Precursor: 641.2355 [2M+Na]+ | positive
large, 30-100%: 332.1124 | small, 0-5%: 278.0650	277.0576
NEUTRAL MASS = 309.1226
FORMULA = C16H15N5O2
SMILES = O=C(Nc1ccccc1OCC1CC1)c1nc2ncccn2n1
NAME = N-[2-(cyclopropylmethoxy)phenyl]-[1,2,4]triazolo[1,5-a]pyrimidine-2-carboxamide
INSTRUMENT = Bruker timsTOF Pro 2
COLLISION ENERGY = 20/40/60 eV combined
CCS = 261.6
